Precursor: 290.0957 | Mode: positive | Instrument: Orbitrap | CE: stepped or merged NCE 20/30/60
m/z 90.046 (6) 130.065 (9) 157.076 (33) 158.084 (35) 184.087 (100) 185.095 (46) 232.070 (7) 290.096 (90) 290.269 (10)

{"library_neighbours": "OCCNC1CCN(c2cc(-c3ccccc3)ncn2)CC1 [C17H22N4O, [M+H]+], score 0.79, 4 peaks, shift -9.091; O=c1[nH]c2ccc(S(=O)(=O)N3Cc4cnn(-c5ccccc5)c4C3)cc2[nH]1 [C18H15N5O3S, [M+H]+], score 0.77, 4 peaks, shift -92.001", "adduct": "[M+H-H2O]+", "candidate_formulas": "C14H17N3O3S (-0.2 ppm), C12H19F2N3S2 (+0.5 ppm), C9H20F3N3OS2 (-3.3 ppm), C16H18ClNO3 (+4.8 ppm); 25 CHNOPSFCl formulas within 5 ppm", "formula": "C14H17N3O3S", "smiles": "n1(-c2ccc(C(O)CNS(=O)(=O)C3CC3)cc2)cccn1", "name": "N-{2-hydroxy-2-[4-(1H-pyrazol-1-yl)phenyl]ethyl}cyclopropanesulfonamide"}
